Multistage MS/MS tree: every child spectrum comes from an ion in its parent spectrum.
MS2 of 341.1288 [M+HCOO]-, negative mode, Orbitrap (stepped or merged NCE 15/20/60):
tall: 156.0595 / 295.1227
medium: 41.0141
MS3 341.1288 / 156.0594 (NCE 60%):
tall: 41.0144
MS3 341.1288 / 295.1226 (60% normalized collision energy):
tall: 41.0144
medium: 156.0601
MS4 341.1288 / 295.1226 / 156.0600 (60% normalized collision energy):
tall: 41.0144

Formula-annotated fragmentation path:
C14H21N4O4S-, minus C8H11NO4 gives C6H10N3S-
C14H21N4O4S-, minus CH2O2 gives C13H19N4O2S-, minus C7H9NO2 gives C6H10N3S-
Q: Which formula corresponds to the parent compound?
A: C13H20N4O2S
Q: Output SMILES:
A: CC(C)(C)c1nsc(NC(=O)NC2C=CC(CO)C2)n1
